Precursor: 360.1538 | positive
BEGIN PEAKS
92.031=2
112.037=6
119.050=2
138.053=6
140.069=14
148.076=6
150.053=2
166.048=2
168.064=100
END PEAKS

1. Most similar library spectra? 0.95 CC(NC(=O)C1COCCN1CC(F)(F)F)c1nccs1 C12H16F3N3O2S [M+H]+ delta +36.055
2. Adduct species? [M+H]+
3. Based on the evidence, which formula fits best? C16H20F3N3O3
4. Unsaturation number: 7
5. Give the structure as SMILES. c1ccc(CNC(=O)C2COCCN2CC(F)(F)F)cc1C(=O)NC
6. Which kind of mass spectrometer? Bruker timsTOF Pro 2
7. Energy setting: 40 eV
8. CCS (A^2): 176.4
